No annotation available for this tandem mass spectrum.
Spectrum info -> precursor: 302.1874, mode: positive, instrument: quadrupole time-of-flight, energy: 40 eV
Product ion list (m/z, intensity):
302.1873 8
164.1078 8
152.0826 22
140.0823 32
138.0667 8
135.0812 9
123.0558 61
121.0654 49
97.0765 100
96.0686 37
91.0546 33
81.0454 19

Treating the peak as [M+H]+ leaves a neutral of 302.1874 - 1.0073 = 301.1801 Da.
A 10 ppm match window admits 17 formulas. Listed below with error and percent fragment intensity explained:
C14H24FN3O3 -0.2 ppm, 100%
C17H23N3O2 +3.6 ppm, 100%
C12H24ClN7 +6.5 ppm, 91%
C14H27N3O2S -7.6 ppm, 100%
C10H20FN9O +8.8 ppm, 100%
Coverage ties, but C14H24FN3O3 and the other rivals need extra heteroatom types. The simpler C17H23N3O2 is right (+3.6 ppm; RDBE 8).
Diagnostic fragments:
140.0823 C6H10N3O+, loss of C11H14O
123.0558 C6H7N2O+, loss of C11H17NO
97.0765 C5H9N2+, loss of C12H15NO2
96.0686 C5H8N2+, loss of C12H16NO2
91.0546 C7H7+, loss of C10H17N3O2
For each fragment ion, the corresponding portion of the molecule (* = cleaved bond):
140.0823 *NC(=O)c1cc(C)nn1C
123.0558 *C(=O)c1cc(C)nn1C
97.0765 *c1cc(C)nn1C
96.0686 *c1cc(C)nn1C
The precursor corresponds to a C17H23N3O2 species with structure COc1ccccc1C(C)(C)CNC(=O)c1cc(C)nn1C.
